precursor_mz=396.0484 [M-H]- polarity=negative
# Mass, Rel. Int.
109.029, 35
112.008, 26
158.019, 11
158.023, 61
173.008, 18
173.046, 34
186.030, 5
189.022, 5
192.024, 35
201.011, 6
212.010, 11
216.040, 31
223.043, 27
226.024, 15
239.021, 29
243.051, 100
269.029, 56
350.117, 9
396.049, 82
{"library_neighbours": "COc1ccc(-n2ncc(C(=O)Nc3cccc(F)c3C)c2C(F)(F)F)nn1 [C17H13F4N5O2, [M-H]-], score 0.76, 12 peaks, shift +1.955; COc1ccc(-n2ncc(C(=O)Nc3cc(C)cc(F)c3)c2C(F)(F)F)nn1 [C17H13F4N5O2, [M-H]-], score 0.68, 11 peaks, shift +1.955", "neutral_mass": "397.0553", "candidate_formulas": "C16H11ClF3N5O2 (+0.9 ppm), C18H10F2N5O2P (+4.2 ppm), C18H18Cl2FN3S (-6.5 ppm), C15H21Cl2NO5S (+9.9 ppm); 198 CHNOPSFCl formulas within 10 ppm", "formula": "C16H11ClF3N5O2", "name": "N-(3-chlorophenyl)-1-(6-methoxypyridazin-3-yl)-5-(trifluoromethyl)-1H-pyrazole-4-carboxamide", "smiles": "COc1ccc(-n2ncc(C(=O)Nc3cccc(Cl)c3)c2C(F)(F)F)nn1", "instrument": "Bruker timsTOF Pro 2", "collision_energy": "20/40/60 eV combined", "ccs": "196.5"}
